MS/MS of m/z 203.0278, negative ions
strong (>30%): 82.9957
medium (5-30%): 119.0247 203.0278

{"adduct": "[M-H]-", "formula": "C10H8N2OS", "fragments": "119.0247 C6H3N2O-, 82.9957 C4H3S-", "groups": "amide; pyridine; thiophene", "smiles": "c1ccc(NC(=O)c2cccs2)cn1", "instrument": "Orbitrap ID-X", "collision_energy": "NCE 30%"}
